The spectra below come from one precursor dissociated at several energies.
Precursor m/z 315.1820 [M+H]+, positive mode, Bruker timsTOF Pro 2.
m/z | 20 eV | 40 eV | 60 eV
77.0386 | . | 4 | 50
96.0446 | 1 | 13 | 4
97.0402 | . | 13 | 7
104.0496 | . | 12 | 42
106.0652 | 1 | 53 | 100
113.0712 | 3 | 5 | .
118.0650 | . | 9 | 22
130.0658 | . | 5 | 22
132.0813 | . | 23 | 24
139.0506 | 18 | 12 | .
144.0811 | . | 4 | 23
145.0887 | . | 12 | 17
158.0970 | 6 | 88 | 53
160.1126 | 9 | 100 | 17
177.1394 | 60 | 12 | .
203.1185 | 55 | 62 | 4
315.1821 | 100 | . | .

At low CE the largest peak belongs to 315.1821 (C17H23N4O2+); by high CE, 106.0652 (C7H8N+) is largest.
formula: C17H22N4O2
smiles: Cc1noc(C)c1NC(=O)NCC1CCN(c2ccccc2)C1
